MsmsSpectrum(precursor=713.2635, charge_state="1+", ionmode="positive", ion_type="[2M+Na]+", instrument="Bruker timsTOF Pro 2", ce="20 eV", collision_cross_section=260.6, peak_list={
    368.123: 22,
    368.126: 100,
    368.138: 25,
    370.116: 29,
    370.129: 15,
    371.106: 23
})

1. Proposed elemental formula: C17H20ClN5O
